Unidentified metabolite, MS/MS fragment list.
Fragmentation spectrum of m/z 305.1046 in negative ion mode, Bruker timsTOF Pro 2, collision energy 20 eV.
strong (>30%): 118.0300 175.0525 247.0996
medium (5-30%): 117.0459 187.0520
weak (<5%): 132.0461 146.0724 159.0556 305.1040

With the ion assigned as [M-H]-, the free molecule has mass 305.1046 + 1.0073 = 306.1119.
With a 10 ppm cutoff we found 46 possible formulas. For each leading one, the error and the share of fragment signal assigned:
C8H16FN8O2P +0.3 ppm, 100%
C17H14N4O2 +0.7 ppm, 100%
C14H15FN4O3 -3.1 ppm, 100%
C15H19N2O3P -4.7 ppm, 100%
C16H19ClN2O2 -5.3 ppm, 100%
Tied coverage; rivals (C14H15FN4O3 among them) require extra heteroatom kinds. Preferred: C17H14N4O2, +0.7 ppm, RDBE 13.
Reading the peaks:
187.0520 C10H7N2O2-, loss of C7H6N2
175.0525 C9H7N2O2-, loss of C8H6N2
146.0724 C8H8N3-, loss of C9H5NO2
118.0300 C7H4NO-, loss of C10H9N3O
117.0459 C7H5N2-, loss of C10H8N2O2
Candidate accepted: N#Cc1ccc(OCC(=O)NCc2nc3ccccc3[nH]2)cc1, C17H14N4O2.
